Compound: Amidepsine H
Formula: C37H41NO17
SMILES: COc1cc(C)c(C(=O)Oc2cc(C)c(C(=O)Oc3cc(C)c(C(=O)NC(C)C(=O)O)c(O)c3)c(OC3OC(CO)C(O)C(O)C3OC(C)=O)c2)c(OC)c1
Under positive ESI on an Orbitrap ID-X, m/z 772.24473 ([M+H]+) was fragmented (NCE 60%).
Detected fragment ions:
69.03323 8 C4H5O+
81.03323 3 C5H5O+
85.02815 7 C4H5O2+
91.05400 2 C7H7+
97.02817 7 C5H5O2+
109.02822 10 C6H5O2+
121.06464 2 C8H9O+
127.03874 4 C6H7O3+
136.05190 6 C8H8O2+
145.04948 2 C6H9O4+
151.03894 4 C8H7O3+
164.04712 2 C9H8O3+
179.07050 100 C10H11O3+
